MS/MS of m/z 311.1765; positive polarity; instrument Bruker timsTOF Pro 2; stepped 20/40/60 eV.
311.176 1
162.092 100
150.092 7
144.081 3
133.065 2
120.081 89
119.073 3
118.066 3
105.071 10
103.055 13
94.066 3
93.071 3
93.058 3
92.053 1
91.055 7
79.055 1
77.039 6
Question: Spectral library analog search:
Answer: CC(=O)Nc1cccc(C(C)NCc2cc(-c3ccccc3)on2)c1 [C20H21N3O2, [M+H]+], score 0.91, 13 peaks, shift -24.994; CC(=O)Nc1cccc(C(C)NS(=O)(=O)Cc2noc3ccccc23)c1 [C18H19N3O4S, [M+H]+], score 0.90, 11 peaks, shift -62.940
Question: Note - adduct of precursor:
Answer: [M+H]+
Question: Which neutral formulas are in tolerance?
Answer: C14H25F3N2S (+0.5 ppm), C18H27ClO2 (-2.4 ppm), C19H22N2O2 (+3.5 ppm), C11H27ClN6S (-4.6 ppm); 25 CHNOPSFCl formulas within 10 ppm
Question: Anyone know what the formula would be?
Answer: C19H22N2O2
Question: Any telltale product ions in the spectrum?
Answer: 91.055 = benzyl/tropylium, 77.039 = phenyl
Question: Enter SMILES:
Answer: CC(NC(=O)CCc1ccccc1)c1cccc(NC(C)=O)c1
